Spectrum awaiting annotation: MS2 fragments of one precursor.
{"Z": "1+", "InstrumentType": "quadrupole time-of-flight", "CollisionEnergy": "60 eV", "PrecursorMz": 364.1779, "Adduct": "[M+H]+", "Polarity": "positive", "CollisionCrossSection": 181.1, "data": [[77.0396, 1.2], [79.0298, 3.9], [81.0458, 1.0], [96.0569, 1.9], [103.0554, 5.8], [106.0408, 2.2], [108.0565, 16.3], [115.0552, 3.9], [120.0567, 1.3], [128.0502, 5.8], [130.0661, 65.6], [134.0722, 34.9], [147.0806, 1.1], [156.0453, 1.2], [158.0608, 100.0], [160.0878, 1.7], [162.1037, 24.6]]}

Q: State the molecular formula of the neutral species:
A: C20H21N5O2
Q: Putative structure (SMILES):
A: O=C(Cc1cc2ccccc2[nH]c1=O)NC1CCCN(c2ncccn2)C1
